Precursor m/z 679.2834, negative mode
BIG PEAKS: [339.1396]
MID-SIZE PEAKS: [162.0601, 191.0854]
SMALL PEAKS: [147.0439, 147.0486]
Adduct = [2M-H]-
Formula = C16H24N2O4S
Smiles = CN(C(Cc1ccccc1)C(=O)O)S(=O)(=O)N1CCCCCC1
Instrument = Bruker timsTOF Pro 2
Collision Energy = 40 eV
Ccs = 250.9
